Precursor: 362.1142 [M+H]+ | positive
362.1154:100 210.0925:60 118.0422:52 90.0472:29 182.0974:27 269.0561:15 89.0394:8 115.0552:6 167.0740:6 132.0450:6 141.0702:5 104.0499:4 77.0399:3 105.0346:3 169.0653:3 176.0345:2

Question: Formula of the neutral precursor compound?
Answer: C20H15N3O4
Question: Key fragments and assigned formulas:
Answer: 210.0925 C14H12NO+, 182.0974 C13H12N+, 90.0472 C7H6+
Question: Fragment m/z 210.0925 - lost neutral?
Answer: C6H4N2O3
Question: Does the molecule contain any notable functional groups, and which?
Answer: amide; benzene ring; furan
Question: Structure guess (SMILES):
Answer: O=C(Nc1ccccc1)c1ccc(Cn2nc(-c3ccco3)oc2=O)cc1
Question: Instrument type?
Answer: Bruker timsTOF Pro 2
Question: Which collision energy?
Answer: 20/40/60 eV combined
Question: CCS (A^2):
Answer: 196.2
